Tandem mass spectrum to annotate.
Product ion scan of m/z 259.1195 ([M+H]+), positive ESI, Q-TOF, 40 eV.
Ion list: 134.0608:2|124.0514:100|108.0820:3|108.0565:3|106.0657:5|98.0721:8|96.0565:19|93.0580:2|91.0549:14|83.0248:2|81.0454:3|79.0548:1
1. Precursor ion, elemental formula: C13H15N4O2+
2. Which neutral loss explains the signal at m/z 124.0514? C8H9NO
3. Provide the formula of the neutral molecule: C13H14N4O2
4. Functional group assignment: amide; benzene ring; pyrazole
5. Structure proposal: Cc1cccc(NC(=O)C(=O)Nc2ccn(C)n2)c1
